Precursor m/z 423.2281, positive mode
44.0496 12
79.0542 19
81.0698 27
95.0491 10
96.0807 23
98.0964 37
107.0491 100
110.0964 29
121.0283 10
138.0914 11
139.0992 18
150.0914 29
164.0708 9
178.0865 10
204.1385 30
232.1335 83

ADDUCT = [M+H]+
CANDIDATE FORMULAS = C25H36ClFS (-0.5 ppm), C25H30N2O4 (+0.6 ppm), C23H32F2N2OS (+1.1 ppm), C22H34ClF3O2 (+2.1 ppm), C19H39N2O2PS2 (+4.2 ppm); 51 CHNOPSFCl formulas within 5 ppm
FORMULA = C25H30N2O4
FRAGMENTS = 232.1335 C14H18NO2+; 204.1385 C13H18NO+; 150.0914 C9H12NO+; 110.0964 C7H12N+; 107.0491 C7H7O+; 98.0964 C6H12N+; 96.0807 C6H10N+; 81.0698 C6H9+
NAME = 2-PHENOXY-1-(3-{[4-(PYRROLIDINE-1-CARBONYL)PHENOXY]METHYL}PIPERIDIN-1-YL)ETHAN-1-ONE
SMILES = O=C(COc1ccccc1)N1CCCC(COc2ccc(C(=O)N3CCCC3)cc2)C1
INSTRUMENT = Orbitrap ID-X
COLLISION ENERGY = 60% (normalized)
